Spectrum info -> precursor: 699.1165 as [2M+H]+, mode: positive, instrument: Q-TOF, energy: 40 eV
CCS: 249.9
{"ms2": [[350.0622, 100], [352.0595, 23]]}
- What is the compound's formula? C17H16ClNO3S
- Product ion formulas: 350.0622 C17H17ClNO3S+
